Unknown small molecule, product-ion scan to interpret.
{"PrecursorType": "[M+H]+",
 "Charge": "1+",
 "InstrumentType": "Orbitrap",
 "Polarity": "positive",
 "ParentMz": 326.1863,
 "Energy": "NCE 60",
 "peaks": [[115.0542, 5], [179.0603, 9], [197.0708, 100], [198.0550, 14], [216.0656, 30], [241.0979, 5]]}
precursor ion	C19H24N3O2+
formula	C19H23N3O2
groups	amide, tertiary amine, benzene ring, pyridine
smiles	CCN(CCNC(=O)c1ccc(-c2ccccc2)[nH]c1=O)C1CC1
